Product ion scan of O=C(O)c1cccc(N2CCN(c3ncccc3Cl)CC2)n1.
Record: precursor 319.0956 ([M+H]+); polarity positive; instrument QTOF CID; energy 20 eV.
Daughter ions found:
Strong (30-100%): m/z 246.080; 273.091; 319.096
Medium (5-30%): m/z 155.037; 165.066; 301.086
Weak (0-5%): m/z 181.054
Ion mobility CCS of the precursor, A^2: 172.5
